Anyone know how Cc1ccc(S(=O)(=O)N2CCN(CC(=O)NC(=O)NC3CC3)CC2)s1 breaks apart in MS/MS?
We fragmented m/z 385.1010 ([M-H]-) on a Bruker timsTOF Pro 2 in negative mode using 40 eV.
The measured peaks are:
mz,abundance,Annotation
97.0129,18,C5H5S-
142.0985,100,C6H12N3O-
160.9737,24,C5H5O2S2-
175.9846,60,C5H6NO2S2-
231.0268,22,C8H11N2O2S2-
259.0586,65,C10H15N2O2S2-
285.0379,13,C11H13N2O3S2-
302.0659,20,C11H16N3O3S2-
Ion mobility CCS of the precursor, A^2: 184.2
